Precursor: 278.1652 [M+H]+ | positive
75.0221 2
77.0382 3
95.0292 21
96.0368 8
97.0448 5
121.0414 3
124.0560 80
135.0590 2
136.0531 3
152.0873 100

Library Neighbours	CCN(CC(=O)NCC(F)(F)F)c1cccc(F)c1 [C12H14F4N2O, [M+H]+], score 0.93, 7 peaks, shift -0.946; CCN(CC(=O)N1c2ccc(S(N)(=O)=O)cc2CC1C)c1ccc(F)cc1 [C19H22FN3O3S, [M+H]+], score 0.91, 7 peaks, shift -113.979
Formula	C15H20FN3O
Diagnostic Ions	77.0382 = phenyl
Smiles	CCN(Cc1nc(C(C)(C)C)no1)c1cccc(F)c1
Instrument	Bruker timsTOF Pro 2
Collision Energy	stepped 20/40/60 eV
